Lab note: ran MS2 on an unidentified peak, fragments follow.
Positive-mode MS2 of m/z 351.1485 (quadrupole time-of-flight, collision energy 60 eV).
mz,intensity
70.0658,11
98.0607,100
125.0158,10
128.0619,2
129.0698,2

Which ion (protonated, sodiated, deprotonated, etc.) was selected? [M+H]+. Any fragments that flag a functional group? 125.0158 = chlorobenzyl; 70.0658 = pyrrolinium (proline/pyrrolidine immonium). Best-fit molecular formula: C18H23ClN2O3. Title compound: N-{[4-(3-chlorophenyl)oxan-4-yl]methyl}-1-methyl-5-oxopyrrolidine-2-carboxamide. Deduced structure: CN1C(=O)CCC1C(=O)NCC1(c2cccc(Cl)c2)CCOCC1.
